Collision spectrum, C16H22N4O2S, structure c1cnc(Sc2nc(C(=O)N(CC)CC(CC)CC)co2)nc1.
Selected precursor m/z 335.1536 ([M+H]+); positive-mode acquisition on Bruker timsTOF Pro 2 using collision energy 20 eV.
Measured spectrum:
113.017 ... 3 "C4H5N2S+"
139.051 ... 13 "C6H7N2O2+"
153.067 ... 2 "C7H9N2O2+"
206.003 ... 10 "C8H4N3O2S+"
223.065 ... 3 "C9H11N4OS+"
251.061 ... 100 "C10H11N4O2S+"
335.154 ... 81 "C16H23N4O2S+"
Collision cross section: 180.2
